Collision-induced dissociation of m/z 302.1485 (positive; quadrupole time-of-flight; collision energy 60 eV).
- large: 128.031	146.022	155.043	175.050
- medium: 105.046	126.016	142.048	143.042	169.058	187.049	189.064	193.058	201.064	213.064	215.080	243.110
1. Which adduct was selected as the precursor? [M+H]+
2. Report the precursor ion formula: C14H19F3N3O+
3. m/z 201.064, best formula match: C9H8F3N2+
4. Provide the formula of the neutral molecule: C14H18F3N3O
5. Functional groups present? amide, pyridine, piperidine, trifluoromethyl
6. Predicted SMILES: C(C)(=O)NCC1CCN(c2cccc(C(F)(F)F)n2)CC1
7. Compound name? N-({1-[6-(trifluoromethyl)pyridin-2-yl]piperidin-4-yl}methyl)acetamide
